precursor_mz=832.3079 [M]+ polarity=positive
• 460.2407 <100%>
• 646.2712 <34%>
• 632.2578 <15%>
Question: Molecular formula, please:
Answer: C47H50N3O7S2+
Question: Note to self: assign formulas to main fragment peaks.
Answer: 632.2578 C38H38N3O4S+
Question: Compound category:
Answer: Benzene and substituted derivatives
Question: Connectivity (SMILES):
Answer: C1=CC(=[N+](CC)Cc2cccc(S(=O)(=O)O)c2)C=C(C)C1=C(c1ccc(Nc2ccc(OCC)cc2)cc1)c1ccc(N(CC)Cc2cccc(S(=O)(=O)O)c2)cc1C
Question: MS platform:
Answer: Orbitrap ID-X, MSn scans merged into one pseudo-MS2
Question: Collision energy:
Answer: merged NCE 20/40/45/60
